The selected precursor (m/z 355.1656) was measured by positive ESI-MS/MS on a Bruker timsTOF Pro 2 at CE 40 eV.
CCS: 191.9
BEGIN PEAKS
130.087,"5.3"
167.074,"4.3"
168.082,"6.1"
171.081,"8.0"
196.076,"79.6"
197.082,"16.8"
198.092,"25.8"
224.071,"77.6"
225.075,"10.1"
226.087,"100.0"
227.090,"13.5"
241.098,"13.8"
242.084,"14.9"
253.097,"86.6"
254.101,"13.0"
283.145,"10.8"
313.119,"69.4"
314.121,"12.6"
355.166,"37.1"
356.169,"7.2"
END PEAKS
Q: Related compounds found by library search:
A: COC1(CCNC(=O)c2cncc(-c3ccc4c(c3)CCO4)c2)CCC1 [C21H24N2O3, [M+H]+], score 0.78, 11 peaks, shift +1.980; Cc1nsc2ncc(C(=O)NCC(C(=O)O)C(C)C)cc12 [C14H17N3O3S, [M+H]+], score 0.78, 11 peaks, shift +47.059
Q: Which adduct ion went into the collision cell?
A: [M+H]+
Q: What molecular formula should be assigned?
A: C20H22N2O4
Q: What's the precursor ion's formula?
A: C20H23N2O4+
Q: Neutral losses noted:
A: C3H6 (propene) to 313.119
Q: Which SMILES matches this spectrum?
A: CC(C)N(CCC(=O)O)C(=O)c1cncc(-c2ccc3c(c2)CCO3)c1
